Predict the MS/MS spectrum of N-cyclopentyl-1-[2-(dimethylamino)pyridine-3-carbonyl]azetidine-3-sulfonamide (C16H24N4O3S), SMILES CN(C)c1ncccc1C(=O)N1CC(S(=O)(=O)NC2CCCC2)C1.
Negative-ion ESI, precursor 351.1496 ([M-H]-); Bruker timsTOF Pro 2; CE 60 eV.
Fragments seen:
**over 30%** 63.963 64.971 132.033 148.044
**5 to 30%** 148.040 95.025
